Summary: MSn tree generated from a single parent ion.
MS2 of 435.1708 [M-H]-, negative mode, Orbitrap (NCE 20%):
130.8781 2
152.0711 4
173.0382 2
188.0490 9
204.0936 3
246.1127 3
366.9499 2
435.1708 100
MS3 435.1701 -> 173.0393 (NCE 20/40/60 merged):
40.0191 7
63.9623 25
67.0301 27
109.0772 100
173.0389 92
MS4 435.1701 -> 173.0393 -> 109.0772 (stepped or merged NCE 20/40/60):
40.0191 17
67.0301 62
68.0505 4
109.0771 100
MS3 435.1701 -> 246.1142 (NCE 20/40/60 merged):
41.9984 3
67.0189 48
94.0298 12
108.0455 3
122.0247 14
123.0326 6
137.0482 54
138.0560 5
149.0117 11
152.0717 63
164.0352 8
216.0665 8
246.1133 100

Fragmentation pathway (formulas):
C20H27N4O5S- -(C14H18N2O3)-> C6H9N2O2S- -(O2S)-> C6H9N2-
C20H27N4O5S- -(C6H11N3O2S)-> C14H16NO3-
- Empirical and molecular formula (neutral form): C20H28N4O5S
- Which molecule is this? N-(3,5-DIMETHOXYPHENYL)-1-{[1-(PROPAN-2-YL)-1H-IMIDAZOL-4-YL]SULFONYL}PIPERIDINE-4-CARBOXAMIDE
- Report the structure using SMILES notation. c1(OC)cc(NC(=O)C2CCN(S(=O)(=O)c3cn(C(C)C)cn3)CC2)cc(OC)c1
